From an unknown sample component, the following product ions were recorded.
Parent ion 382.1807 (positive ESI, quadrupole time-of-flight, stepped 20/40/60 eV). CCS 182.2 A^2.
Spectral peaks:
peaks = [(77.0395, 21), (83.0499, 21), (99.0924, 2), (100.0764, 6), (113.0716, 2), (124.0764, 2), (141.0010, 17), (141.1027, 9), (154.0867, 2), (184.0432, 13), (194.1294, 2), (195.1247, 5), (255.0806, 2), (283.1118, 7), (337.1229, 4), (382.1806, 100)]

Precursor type [M+H]+; M(neutral) = 382.1807 - 1.0073 = 381.1734 Da.
At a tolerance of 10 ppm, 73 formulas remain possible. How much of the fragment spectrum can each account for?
C16H32NO5PS -1.2 ppm, 48%
C11H27N9O2S2 +1.3 ppm, 50%
C16H21F2N7O2 +2.5 ppm, 43%
C18H27N3O4S +3.1 ppm, 54%
C13H28ClN7O2S +5.4 ppm, 54%
Parsimony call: C18H27N3O4S (+3.1 ppm, RDBE 7) beats C13H28ClN7O2S, which covers the fragments equally but needs more heteroatom kinds.
Formulas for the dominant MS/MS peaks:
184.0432 C8H10NO2S+, loss of C10H18N2O2
141.1027 C7H13N2O+, loss of C11H15NO3S
141.0010 C6H5O2S+, loss of C12H23N3O2
83.0499 C5H7O+, loss of C13H21N3O3S
77.0395 C6H5+, loss of C12H23N3O4S; phenyl
Everything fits N-(2-{6-ethyl-2-oxa-6,9-diazaspiro[4.5]decan-9-yl}-2-oxoethyl)-N-methylbenzenesulfonamide, C18H27N3O4S, SMILES CCN1CCN(C(=O)CN(C)S(=O)(=O)c2ccccc2)CC12CCOC2.
